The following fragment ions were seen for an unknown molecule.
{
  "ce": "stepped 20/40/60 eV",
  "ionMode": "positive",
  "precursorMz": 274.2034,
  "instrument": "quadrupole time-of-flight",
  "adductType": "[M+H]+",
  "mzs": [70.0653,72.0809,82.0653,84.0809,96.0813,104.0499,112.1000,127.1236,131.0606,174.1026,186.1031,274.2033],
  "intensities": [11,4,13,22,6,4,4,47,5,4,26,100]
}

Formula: C15H23N5
Groups: tertiary amine; aniline nitrogen; nitrile; pyridine; piperazine
Smiles: Cc1cc(C)c(C#N)c(NCC2CN(C)CCN2C)n1
